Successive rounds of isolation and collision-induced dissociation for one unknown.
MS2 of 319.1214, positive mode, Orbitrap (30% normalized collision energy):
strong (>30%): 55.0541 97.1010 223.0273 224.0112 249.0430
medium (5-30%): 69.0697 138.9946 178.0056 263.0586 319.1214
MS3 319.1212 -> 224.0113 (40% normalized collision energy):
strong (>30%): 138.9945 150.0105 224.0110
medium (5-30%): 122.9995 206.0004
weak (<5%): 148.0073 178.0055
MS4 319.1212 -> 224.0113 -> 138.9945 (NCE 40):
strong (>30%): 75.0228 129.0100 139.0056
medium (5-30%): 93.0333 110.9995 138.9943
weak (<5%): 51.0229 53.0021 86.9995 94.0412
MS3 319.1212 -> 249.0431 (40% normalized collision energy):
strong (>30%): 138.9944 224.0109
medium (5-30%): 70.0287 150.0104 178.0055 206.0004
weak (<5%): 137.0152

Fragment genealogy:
C17H20ClN2O2+ -(C5H10)-> C12H10ClN2O2+
- Adduct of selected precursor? [M+H]+
- Formula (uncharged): C17H19ClN2O2
- SMILES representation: CC1CCCC(C)N1C(=O)c1cc(-c2ccccc2Cl)on1
- Name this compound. 1-{[5-(2-chlorophenyl)-3-isoxazolyl]carbonyl}-2,6-dimethylpiperidine
